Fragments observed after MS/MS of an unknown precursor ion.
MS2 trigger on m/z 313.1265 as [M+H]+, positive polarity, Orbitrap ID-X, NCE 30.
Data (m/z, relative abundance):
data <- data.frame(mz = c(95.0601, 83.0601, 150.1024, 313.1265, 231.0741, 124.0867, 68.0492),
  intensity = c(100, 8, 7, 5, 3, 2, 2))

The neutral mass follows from [M+H]+ as 313.1265 - 1.0073 = 312.1192 Da.
Mass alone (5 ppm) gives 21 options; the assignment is C14H15F3N4O, error -1.8 ppm, RDBE 8.
Sub-formulas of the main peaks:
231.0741 C10H10F3N2O+, loss of C4H6N2
150.1024 C8H12N3+, loss of C6H4F3NO
95.0601 C5H7N2+, loss of C9H9F3N2O
83.0601 C4H7N2+, loss of C10H9F3N2O
Here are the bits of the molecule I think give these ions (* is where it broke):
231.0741 *CN1CC(Oc2ccnc(C(F)(F)F)c2)C1
150.1024 *C1CN(Cc2cncn2C)C1
95.0601 *Cc1cncn1C
83.0601 *c1cncn1C
The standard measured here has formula C14H15F3N4O and structure Cn1cncc1CN1CC(Oc2ccnc(C(F)(F)F)c2)C1.
